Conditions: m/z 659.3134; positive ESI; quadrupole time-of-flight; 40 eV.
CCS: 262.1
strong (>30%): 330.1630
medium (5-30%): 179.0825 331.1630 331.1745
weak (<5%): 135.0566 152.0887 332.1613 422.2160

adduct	[2M+H]+
formula	C18H20FN3O2
smiles	CC1Cc2c(C(=O)N3CCc4cccc(F)c4C3)n[nH]c2C(C)O1
